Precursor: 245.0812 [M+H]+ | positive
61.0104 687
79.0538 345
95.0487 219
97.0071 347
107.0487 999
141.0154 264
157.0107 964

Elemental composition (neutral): C14H12O4. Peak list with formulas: 107.0487 C7H7O+; 97.0071 C8H+; 95.0487 C6H7O+. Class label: Phenylpropanoids and polyketides > Stilbenes. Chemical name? Gnetol. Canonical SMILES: Oc1cc(O)cc(C=Cc2c(O)cccc2O)c1. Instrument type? Orbitrap ID-X. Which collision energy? NCE 60.
